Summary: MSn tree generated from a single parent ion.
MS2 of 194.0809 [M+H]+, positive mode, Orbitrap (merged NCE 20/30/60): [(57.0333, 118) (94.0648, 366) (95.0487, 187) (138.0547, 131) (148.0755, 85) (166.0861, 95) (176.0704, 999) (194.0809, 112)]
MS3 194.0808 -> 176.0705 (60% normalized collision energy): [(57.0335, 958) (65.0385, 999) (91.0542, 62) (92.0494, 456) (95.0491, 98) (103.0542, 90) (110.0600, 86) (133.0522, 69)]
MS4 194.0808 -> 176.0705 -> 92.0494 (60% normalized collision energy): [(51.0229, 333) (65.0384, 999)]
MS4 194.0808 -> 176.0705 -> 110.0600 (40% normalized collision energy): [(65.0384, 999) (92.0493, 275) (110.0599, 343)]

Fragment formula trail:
C10H12NO3+ -(H2O)-> C10H10NO2+ -(C4H4O2)-> C6H6N+
C10H12NO3+ -(H2O)-> C10H10NO2+ -(C4H2O)-> C6H8NO+
formula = C10H11NO3
smiles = C(=O)(CC)Nc1cccc(C(=O)O)c1
